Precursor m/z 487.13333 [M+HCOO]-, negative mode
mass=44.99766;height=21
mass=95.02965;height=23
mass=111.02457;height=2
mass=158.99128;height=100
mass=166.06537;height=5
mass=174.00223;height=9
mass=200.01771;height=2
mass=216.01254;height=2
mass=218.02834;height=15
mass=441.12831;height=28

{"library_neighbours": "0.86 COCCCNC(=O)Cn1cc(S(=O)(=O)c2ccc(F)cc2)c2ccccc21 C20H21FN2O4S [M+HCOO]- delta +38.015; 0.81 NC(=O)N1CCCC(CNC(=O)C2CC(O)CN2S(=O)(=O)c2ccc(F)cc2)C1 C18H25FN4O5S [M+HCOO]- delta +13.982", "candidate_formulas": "C10H19F5N8O6 (+0.8 ppm), C14H22F4N8S2 (+1.4 ppm), C15H22ClF3N6O4 (+1.8 ppm), C23H23FN2O4S (-2.6 ppm), C18H26F4N2O2S2 (-4.6 ppm); 137 CHNOPSFCl formulas within 5 ppm", "formula": "C23H23FN2O4S", "smiles": "O=S(=O)(c1ccc(F)cc1)N(CCO)CC(O)Cn1c2ccccc2c2ccccc21", "instrument": "Orbitrap ID-X", "collision_energy": "NCE 15/20/60 merged"}
